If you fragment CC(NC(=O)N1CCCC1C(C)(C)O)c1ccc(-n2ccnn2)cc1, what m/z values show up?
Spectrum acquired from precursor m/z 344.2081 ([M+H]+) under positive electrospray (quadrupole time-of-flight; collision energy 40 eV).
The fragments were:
112.113 (100.0)[C7H14N+] 144.082 (61.2) 104.063 (49.3)[C8H8+] 117.071 (7.2) 103.055 (6.9)[C8H7+] 155.118 (5.2)[C8H15N2O+] 97.089 (5.0)[C6H11N+] 96.082 (4.9)[C6H10N+] 143.073 (4.0) 84.082 (3.6)[C5H10N+] 78.049 (3.5)[C6H6+] 95.086 (3.4)[C7H11+]
